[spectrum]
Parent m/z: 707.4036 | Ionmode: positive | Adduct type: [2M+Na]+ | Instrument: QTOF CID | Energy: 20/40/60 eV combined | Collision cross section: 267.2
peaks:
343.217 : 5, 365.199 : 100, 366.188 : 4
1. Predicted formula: C16H30N4O2S
2. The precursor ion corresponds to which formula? C32H60N8NaO4S2+
3. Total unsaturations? 4
